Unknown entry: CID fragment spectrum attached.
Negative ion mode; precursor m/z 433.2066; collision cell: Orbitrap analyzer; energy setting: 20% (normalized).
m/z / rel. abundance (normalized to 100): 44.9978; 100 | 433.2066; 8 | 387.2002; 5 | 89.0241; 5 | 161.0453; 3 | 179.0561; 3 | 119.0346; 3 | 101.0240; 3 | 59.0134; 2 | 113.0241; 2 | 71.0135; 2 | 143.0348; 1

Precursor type [M+HCOO]-; M(neutral) = 433.2066 - 44.9982 = 388.2084 Da.
Mass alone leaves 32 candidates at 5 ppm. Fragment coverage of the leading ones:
C16H24N10O2 +0.1 ppm, 100%
C20H33FO4S +0.1 ppm, 100%
C19H32O8 -3.4 ppm, 100%
C15H28N6O6 +3.5 ppm, 100%
Tied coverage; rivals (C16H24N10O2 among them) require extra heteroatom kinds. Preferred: C19H32O8, -3.4 ppm, RDBE 4.
Here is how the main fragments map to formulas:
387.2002 C19H31O8-, loss of formic acid from the adduct (CH2O2)
161.0453 C6H9O5-, loss of C14H24O5
89.0241 C3H5O3-, loss of C17H28O7
44.9978 CHO2-, loss of C19H32O8
The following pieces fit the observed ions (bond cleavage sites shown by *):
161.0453 *C1OC(CO)C(O)C(O)C1O
Spectrum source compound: CC(=O)C=CC1(O)C(C)CC(OC2OC(CO)C(O)C(O)C2O)CC1(C)C, C19H32O8.
No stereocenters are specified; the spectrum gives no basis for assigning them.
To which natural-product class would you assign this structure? Terpenoids / Apocarotenoids / Megastigmanes
